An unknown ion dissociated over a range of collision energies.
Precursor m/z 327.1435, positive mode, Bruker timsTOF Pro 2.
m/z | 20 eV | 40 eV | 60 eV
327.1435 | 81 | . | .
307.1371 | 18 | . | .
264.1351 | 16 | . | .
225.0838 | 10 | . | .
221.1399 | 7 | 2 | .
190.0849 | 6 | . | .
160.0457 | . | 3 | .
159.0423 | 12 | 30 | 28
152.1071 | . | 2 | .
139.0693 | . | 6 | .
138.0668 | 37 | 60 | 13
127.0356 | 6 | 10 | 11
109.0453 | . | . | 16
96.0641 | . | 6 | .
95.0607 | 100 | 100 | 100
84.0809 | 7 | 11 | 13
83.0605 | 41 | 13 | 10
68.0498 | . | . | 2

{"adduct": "[M+H]+", "fragments": "307.1371 C15H17F2N4O+; 159.0423 C8H6F3+; 138.0668 C6H8N3O+; 127.0356 C7H5F2+; 109.0453 C7H6F+; 95.0607 C5H7N2+; 83.0605 C4H7N2+", "formula": "C15H17F3N4O", "name": "1-methyl-3-[(1-methyl-1H-pyrazol-4-yl)methyl]-1-{[4-(trifluoromethyl)phenyl]methyl}urea", "smiles": "N(C)(Cc1ccc(C(F)(F)F)cc1)C(=O)NCc1cnn(C)c1"}
